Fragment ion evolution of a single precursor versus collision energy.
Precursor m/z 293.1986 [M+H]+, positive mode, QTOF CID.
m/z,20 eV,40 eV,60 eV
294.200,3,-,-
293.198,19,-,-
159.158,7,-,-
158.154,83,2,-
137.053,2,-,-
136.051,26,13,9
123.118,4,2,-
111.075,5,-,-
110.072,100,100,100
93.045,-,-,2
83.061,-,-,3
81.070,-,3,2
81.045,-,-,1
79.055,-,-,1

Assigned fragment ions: 158.154 C9H20NO+, 136.051 C6H6N3O+, 110.072 C5H8N3+
What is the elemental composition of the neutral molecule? C15H24N4O2
Can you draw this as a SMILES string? Cc1nnccc1NC(=O)NCCC1CCC(C)(C)CO1
